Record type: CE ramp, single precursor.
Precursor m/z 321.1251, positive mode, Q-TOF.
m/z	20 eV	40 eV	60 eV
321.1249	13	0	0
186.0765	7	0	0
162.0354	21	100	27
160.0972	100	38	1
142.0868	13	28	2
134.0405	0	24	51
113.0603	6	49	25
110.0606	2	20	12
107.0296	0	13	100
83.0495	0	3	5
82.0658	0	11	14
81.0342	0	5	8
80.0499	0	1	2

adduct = [M+H]+
formula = C16H17FN2O4
smiles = COC(=O)C1(O)CCN(C(=O)c2cc3cc(F)ccc3[nH]2)CC1
